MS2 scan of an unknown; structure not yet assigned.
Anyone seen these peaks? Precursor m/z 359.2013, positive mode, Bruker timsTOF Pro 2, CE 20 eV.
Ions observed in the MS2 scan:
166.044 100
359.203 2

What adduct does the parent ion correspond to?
[M+H]+
Which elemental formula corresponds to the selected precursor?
C18H27N6S+
Annotated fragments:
166.044 C7H8N3S+
State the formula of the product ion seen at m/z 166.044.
C7H8N3S+
Proposed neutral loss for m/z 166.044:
C11H19N3
Formula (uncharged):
C18H26N6S
Ring/double-bond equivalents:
9
Tentative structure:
Cc1nn2c(CN3CCCCCC3c3c(C)n[nH]c3C)c(C)nc2s1
Name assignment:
2-(3,5-dimethyl-1H-pyrazol-4-yl)-1-({2,6-dimethylimidazo[2,1-b][1,3,4]thiadiazol-5-yl}methyl)azepane
